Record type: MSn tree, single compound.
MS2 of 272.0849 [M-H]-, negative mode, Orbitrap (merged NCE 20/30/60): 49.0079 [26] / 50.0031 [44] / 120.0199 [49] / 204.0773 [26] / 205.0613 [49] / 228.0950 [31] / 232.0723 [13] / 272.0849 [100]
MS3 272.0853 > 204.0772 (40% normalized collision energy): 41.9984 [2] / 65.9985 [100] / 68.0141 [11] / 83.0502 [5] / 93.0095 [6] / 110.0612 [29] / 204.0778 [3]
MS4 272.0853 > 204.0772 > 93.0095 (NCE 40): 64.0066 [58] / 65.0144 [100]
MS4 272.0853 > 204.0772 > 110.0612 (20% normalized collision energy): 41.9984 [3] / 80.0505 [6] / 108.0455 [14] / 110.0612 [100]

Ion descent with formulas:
C11H12F2N3O3- -(CH2F2O)-> C10H10N3O2- -(C6H9NO)-> C4HN2O-
C11H12F2N3O3- -(CH2F2O)-> C10H10N3O2- -(C4H2N2O)-> C6H8NO-
Formula	C11H13F2N3O3
Smiles	O=C(O)C1CCCN(C(=O)c2cnn(C(F)F)c2)C1
